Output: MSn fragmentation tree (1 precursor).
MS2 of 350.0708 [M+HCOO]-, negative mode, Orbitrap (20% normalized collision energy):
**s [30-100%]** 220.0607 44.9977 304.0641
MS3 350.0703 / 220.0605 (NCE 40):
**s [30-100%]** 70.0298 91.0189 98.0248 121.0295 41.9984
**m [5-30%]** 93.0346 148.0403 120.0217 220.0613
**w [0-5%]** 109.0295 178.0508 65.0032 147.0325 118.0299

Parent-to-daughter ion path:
C16H16NO6S-, minus C5H6O2S gives C11H10NO4-
Molecular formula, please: C15H15NO4S
Output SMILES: C1Oc2ccc(C(=O)NCC(C)(O)c3cccs3)cc2O1
